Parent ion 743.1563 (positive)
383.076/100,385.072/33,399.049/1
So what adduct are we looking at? [2M+Na]+
Formula: C16H16ClF3N2O2
Precursor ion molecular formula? C32H32Cl2F6N4NaO4+
Instrument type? Bruker timsTOF Pro 2
Which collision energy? 20/40/60 eV combined
CCS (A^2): 245.5
